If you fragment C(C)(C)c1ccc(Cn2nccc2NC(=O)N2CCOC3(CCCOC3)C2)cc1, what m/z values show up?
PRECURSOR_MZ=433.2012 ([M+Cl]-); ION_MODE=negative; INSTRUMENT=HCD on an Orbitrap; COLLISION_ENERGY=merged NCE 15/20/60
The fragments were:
```text
69.0341,4 = C4H5O-
81.0327,8 = C3H3N3-
96.0813,22 = C6H10N-
99.0446,35 = C5H7O2-
108.0816,3 = C7H10N-
214.1344,3 = C13H16N3-
240.1141,3 = C14H14N3O-
397.2246,100 = C22H29N4O3-
```
